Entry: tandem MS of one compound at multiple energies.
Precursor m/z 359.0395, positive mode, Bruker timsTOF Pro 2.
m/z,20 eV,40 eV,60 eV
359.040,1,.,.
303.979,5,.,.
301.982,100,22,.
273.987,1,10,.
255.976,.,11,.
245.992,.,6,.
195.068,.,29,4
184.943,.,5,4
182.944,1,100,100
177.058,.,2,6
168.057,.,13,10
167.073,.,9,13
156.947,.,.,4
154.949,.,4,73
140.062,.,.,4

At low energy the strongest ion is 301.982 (C14H9BrNO2+), but at high energy 182.944 (C7H4BrO+) outgrows it.
Q: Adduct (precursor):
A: [M+H]+
Q: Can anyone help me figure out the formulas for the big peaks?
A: 301.982 C14H9BrNO2+, 255.976 C13H7BrN+, 195.068 C13H9NO+, 182.944 C7H4BrO+, 167.073 C12H9N+, 154.949 C6H4Br+
Q: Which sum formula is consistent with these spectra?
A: C17H15BrN2O2
Q: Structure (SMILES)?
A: O=C(Nc1cccc(C(=O)NC2CC2)c1)c1cccc(Br)c1
